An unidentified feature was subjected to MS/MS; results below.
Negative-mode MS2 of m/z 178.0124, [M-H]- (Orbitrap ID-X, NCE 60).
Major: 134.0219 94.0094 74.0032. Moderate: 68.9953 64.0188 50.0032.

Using [M-H]-, the arithmetic 178.0124 + 1.0073 gives 179.0197 Da for M.
Note: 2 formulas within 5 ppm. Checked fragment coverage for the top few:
C6H4F3NO2 +1.5 ppm, 78%
C9H6FNS -4.6 ppm, 53%
With C6H4F3NO2, the peak at m/z 134.0219 becomes C5H3F3N-; with C9H6FNS it stays unassigned.
Consensus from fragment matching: C6H4F3NO2 (+1.5 ppm error, RDBE 4).
Can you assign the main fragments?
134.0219 C5H3F3N-, loss of carbon dioxide (CO2)
94.0094 C5HFN-, loss of CH2F2O2
74.0032 C5N-, loss of CH3F3O2
68.9953 CF3-, loss of C5H3NO2
64.0188 C4H2N-, loss of C2HF3O2
Fragments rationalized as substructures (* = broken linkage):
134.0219 *c1c[nH]c(C(F)(F)F)c1
68.9953 *C(F)(F)F
64.0188 *c1c[nH]c(*)c1
Record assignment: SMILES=O=C(O)c1c[nH]c(C(F)(F)F)c1; formula=C6H4F3NO2
